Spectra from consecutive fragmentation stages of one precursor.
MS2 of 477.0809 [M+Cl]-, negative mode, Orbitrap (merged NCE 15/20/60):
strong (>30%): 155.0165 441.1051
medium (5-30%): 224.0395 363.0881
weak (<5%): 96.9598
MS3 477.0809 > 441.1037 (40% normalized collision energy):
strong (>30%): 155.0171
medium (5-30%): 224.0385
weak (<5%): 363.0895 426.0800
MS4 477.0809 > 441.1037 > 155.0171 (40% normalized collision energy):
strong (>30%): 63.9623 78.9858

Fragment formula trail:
C21H19ClFN4O4S- -(ClH)-> C21H18FN4O4S- -(C14H11FN4O2)-> C7H7O2S-
1. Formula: C21H19FN4O4S
2. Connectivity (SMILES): CC1(c2ccc(S(C)(=O)=O)cc2)NC(=O)N(Cc2ccn(-c3ccccc3F)n2)C1=O
